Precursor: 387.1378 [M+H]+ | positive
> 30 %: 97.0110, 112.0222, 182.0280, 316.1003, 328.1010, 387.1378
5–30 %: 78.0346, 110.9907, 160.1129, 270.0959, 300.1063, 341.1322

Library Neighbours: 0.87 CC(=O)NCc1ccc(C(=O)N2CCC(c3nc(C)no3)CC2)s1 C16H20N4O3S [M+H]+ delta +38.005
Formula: C20H22N2O4S
Fragments: 341.1322 C19H21N2O2S+; 328.1010 C18H18NO3S+; 316.1003 C17H18NO3S+; 270.0959 C16H16NOS+; 182.0280 C8H8NO2S+; 112.0222 C5H6NS+; 110.9907 C5H3OS+; 97.0110 C5H5S+
Neutral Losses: CH2O2 (formic acid (or H2O + CO)) to 341.1322
Smiles: CC(=O)NCc1ccc(C(=O)N2CCC(C(=O)O)(c3ccccc3)CC2)s1
Instrument: Bruker timsTOF Pro 2
Collision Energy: 20/40/60 eV combined
Ccs: 195.5
